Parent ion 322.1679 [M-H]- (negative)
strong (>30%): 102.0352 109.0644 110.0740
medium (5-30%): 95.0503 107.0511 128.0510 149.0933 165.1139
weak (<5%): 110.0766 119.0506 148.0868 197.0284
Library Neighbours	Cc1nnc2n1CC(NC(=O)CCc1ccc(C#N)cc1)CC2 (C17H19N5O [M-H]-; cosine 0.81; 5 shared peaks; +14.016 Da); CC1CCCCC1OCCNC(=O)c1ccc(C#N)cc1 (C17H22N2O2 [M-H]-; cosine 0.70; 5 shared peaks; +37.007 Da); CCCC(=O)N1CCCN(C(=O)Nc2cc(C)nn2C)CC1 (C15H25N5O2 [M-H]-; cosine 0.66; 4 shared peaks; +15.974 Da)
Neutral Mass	323.1746
Formula	C18H21N5O
Fragments	128.0510 C9H6N-, 110.0740 C5H8N3-, 109.0644 C7H9O-, 102.0352 C7H4N-, 95.0503 C6H7O-
Groups	amide, nitrile, benzene ring
Smiles	CCc1nnc2n1CC(NC(=O)CCc1ccc(C#N)cc1)CC2
Instrument	Bruker timsTOF Pro 2
Collision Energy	60 eV
Ccs	183.4
